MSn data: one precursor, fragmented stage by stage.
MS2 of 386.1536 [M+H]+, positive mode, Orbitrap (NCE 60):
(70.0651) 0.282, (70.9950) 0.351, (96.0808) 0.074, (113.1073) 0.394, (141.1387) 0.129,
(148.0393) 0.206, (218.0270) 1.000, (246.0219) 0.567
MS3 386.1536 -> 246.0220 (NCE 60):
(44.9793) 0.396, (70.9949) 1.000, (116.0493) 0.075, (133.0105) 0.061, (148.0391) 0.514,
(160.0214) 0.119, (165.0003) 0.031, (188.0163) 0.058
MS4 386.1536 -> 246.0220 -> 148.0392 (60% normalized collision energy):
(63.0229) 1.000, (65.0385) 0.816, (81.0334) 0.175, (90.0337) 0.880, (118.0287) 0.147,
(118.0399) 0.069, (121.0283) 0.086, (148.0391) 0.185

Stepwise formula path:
C20H24N3O3S+ -(C8H16N2)-> C12H8NO3S+
formula: C20H23N3O3S
smiles: O=C(Cc1csc(-c2ccc3c(c2)OCO3)n1)N1CCC(N2CCCC2)C1
